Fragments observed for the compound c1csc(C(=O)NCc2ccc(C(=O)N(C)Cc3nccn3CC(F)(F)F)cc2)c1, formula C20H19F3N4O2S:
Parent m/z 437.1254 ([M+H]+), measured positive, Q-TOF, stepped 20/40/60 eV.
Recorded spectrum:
m/z	intensité	attribution
89.0395	0.03
110.9906	0.41
132.0451	0.09
163.0486	0.44	C6H6F3N2+
216.0482	0.02	C12H10NOS+
244.0435	1.00	C13H10NO2S+
437.1257	0.61	C20H20F3N4O2S+
CCS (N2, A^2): 193.4
